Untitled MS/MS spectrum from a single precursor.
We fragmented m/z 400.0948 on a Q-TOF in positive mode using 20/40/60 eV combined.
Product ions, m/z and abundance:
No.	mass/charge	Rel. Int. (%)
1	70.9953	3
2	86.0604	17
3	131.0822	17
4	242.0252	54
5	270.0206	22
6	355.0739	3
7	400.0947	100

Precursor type [M+H]+; M(neutral) = 400.0948 - 1.0073 = 399.0875 Da.
Neutral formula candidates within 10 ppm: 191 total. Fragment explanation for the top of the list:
C12H11F6N7O2 -0.8 ppm, 100%
C11H21N5O7S2 -1.8 ppm, 100%
C17H16F3N3O3S +2.7 ppm, 100%
Equal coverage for C17H16F3N3O3S and C12H11F6N7O2 in the MS/MS; the formula we report is C17H16F3N3O3S (+2.7 ppm, RDBE 10).
Assigned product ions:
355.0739 C16H14F3N2O2S+, loss of formamide (or NH3 + CO) (CH3NO)
270.0206 C12H7F3NOS+, loss of C5H10N2O2
131.0822 C5H11N2O2+, loss of C12H6F3NOS
86.0604 C4H8NO+, loss of C13H9F3N2O2S
Structural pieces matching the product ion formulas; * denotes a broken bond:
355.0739 *C1CN(C(=O)Cc2csc(-c3cccc(C(F)(F)F)c3)n2)CCO1
270.0206 *C(=O)Cc1csc(-c2cccc(C(F)(F)F)c2)n1
131.0822 *N1CCOC(C(N)=O)C1
86.0604 *C1CN(*)CCO1
Record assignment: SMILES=NC(=O)C1CN(C(=O)Cc2csc(-c3cccc(C(F)(F)F)c3)n2)CCO1; formula=C17H16F3N3O3S
